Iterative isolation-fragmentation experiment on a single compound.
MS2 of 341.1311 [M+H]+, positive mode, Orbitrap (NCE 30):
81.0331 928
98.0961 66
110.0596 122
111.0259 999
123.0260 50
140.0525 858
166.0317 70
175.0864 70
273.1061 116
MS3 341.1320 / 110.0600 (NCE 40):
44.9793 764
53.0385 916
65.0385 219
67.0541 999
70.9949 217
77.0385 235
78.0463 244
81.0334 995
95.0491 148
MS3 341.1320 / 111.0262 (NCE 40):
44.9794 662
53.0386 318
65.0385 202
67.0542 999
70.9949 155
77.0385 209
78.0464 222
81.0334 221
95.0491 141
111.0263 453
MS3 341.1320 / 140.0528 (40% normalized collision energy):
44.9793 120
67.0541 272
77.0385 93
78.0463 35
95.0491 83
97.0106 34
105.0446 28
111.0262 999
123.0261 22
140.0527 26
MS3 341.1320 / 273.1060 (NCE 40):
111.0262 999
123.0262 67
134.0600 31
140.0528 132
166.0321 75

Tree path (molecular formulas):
C19H21N2O2S+, minus C13H13NOS gives C6H8NO+
C19H21N2O2S+, minus C13H14N2O2 gives C6H7S+
C19H21N2O2S+, minus C12H11NO2 gives C7H10NS+
C19H21N2O2S+, minus C4H4O gives C15H17N2OS+
Formula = C19H20N2O2S
Smiles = Cc1ccccc1NC(=O)N(CCc1cccs1)Cc1ccco1
